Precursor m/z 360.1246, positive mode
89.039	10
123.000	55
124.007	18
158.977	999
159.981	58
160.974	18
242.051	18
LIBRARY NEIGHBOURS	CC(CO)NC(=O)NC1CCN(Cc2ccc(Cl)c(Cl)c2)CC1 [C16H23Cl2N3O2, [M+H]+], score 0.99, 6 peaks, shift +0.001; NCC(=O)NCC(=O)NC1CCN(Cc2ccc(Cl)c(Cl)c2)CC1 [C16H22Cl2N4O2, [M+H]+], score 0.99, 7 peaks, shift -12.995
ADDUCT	[M+H]+
FORMULA	C16H23Cl2N3O2
FRAGMENTS	158.977 C7H5Cl2+, 123.000 C7H4Cl+
RDBE	6
SMILES	CC(CO)NC(=O)NC1CCN(Cc2cc(Cl)cc(Cl)c2)CC1
NAME	1-{1-[(3,5-dichlorophenyl)methyl]piperidin-4-yl}-3-[(2S)-1-hydroxypropan-2-yl]urea
INSTRUMENT	Bruker timsTOF Pro 2
COLLISION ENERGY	60 eV
CCS	185.6
